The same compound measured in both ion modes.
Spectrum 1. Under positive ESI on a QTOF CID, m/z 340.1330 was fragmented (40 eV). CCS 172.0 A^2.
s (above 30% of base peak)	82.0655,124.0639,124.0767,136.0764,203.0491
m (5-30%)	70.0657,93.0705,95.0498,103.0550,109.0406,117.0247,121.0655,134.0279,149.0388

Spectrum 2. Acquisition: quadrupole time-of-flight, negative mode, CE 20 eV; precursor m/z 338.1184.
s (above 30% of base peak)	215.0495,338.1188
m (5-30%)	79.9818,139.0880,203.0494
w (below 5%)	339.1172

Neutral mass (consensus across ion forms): 339.1257 from 340.1330 as [M+H]+, 339.1257 from 338.1184 as [M-H]-
- MolecularFormula: C15H21N3O4S
- Which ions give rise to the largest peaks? from the [M-H]- precursor, 215.0495 C8H11N2O3S-; 203.0494 C7H11N2O3S-; 139.0880 C7H11N2O-; 79.9818 H2NO2S-
- Write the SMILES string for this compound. Cc1noc(C)c1C(C)NS(=O)(=O)N1CCCC1c1ccco1
